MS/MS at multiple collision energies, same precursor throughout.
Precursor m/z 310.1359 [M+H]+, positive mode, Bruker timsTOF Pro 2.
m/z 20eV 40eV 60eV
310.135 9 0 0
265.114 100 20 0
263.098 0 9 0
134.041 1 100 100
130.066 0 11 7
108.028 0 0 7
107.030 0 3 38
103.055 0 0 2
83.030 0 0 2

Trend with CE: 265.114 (C17H14FN2+) dominant early, 134.041 (C8H5FN+) dominant late.
FRAGMENTS	265.114 C17H14FN2+, 134.041 C8H5FN+, 130.066 C9H8N+, 107.030 C7H4F+
FORMULA	C18H16FN3O
SMILES	N#Cc1ccc(F)c(CN2Cc3ccccc3CC2C(N)=O)c1
